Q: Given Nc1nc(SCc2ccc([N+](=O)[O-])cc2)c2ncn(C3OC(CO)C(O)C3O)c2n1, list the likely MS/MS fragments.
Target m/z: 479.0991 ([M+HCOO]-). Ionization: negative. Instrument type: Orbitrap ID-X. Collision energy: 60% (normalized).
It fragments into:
57.9751 (2)
132.0311 (42)
165.0109 (100)
238.0719 (3)
242.0668 (3)
267.0622 (5)
268.0701 (29)
301.0497 (6)
